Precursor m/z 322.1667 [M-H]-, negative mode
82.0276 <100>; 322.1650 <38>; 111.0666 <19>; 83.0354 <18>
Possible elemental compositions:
C10H22F5N5O (-1.5 ppm), C18H21N5O (-2.0 ppm), C13H21F4N5 (+2.1 ppm), C15H27F2NO2S (+2.8 ppm), C12H26ClN5O3 (+4.8 ppm); 11 CHNOPSFCl formulas within 5 ppm
Formula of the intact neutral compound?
C18H21N5O
Report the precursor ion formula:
C18H20N5O-
Which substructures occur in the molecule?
aniline nitrogen, benzene ring
Best-matching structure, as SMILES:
CCOc1ccc(CNc2ccc(CNc3ncn[nH]3)cc2)cc1
MS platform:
Orbitrap ID-X
Collision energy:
NCE 20/30/60 merged
